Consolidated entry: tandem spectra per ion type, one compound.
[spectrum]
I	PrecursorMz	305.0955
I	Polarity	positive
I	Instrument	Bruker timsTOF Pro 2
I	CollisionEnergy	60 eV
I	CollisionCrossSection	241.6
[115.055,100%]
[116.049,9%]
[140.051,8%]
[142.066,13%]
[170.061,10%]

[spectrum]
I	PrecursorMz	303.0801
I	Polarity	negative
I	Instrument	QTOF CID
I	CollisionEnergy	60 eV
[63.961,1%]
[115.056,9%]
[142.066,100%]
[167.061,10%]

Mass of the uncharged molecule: 304.0882 from 305.0955 as [M+H]+; 304.0874 from 303.0801 as [M-H]-.
What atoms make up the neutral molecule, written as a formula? C15H16N2O3S
Which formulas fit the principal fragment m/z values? from the [M+H]+ precursor, 170.061 C11H8NO+; 142.066 C10H8N+; 140.051 C10H6N+
Putative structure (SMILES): O=C(NC1CCS(=O)(=O)C1)c1c[nH]cc1-c1ccccc1
